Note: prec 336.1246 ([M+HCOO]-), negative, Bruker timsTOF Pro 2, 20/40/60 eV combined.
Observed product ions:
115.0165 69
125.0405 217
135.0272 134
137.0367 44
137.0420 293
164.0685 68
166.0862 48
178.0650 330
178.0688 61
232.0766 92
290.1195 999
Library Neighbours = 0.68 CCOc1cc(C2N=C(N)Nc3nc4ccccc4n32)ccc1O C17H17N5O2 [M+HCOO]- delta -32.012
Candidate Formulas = C13H23Cl2N3 (-1.7 ppm), C11H18F5NO2 (+2.2 ppm), C16H18FNO3 (-2.3 ppm), C12H14FN7O (+6.9 ppm), C13H22ClNO4 (+9.1 ppm); 24 CHNOPSFCl formulas within 10 ppm
Formula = C16H18FNO3
Fragments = 290.1195 C16H17FNO3-; 178.0688 C10H9FNO-; 137.0420 C8H6FO-
Groups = amide, alcohol, benzene ring, furan, aryl fluoride
Smiles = c12cc(F)ccc1oc(C(C)NC(=O)C1CC(C)(O)C1)c2
Name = N-[1-(5-fluoro-1-benzofuran-2-yl)ethyl]-3-hydroxy-3-methylcyclobutane-1-carboxamide
